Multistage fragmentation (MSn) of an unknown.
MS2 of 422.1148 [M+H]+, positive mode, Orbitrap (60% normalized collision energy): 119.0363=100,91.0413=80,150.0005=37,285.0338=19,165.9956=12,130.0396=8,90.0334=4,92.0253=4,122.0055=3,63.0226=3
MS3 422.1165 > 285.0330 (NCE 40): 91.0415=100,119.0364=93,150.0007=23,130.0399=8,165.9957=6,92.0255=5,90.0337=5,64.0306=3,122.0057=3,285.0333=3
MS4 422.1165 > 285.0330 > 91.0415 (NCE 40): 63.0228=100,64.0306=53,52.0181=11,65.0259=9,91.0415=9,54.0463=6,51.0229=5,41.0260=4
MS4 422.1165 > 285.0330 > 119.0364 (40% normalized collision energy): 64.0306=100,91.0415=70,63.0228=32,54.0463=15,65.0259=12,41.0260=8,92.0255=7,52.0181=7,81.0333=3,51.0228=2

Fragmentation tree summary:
C22H20N3O4S+ -(C8H11NO)-> C14H9N2O3S+ -(C8H4NO3S)-> C6H5N+
C22H20N3O4S+ -(C8H11NO)-> C14H9N2O3S+ -(C7H4NO2S)-> C7H5NO+
1. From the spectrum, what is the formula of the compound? C22H19N3O4S
2. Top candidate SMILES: CCOc1ccccc1NC(=O)c1cccc(NS(=O)(=O)c2ccc(C#N)cc2)c1
